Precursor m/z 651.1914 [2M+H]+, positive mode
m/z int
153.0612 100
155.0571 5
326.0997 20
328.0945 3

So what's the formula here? C14H19N3O2S2. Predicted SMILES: CSc1ccc(N(C)S(=O)(=O)c2cn(C(C)C)cn2)cc1. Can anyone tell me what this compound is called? N-methyl-N-[4-(methylsulfanyl)phenyl]-1-(propan-2-yl)-1H-imidazole-4-sulfonamide. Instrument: Bruker timsTOF Pro 2. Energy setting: 40 eV. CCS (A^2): 237.1.
